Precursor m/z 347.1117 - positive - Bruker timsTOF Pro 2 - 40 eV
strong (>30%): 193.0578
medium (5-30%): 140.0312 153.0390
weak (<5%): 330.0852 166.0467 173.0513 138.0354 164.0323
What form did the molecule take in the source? [M+H]+. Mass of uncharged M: 346.1041. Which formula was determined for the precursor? C17H14F3N4O+. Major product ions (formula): 330.0852 C17H11F3N3O+; 173.0513 C10H6FN2+. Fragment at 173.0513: C10H6FN2+. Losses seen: H3N (ammonia) to 330.0852. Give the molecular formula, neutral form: C17H13F3N4O. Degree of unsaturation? 12. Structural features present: amide; aniline nitrogen; benzene ring; pyrazole; aryl fluoride. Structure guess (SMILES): NC(=O)c1ccc(NCc2ccn(-c3c(F)cccc3F)n2)cc1F.
